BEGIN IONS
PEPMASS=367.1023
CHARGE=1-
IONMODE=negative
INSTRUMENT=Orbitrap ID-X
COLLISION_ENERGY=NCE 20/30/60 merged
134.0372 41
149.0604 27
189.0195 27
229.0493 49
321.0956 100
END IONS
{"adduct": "[M+HCOO]-", "formula": "C16H18O7", "precursor_ion": "C17H19O9-", "smiles": "C1(=O)c2cccc(O)c2C(=O)C2(O)C(C)OC(CCO)CC12O"}
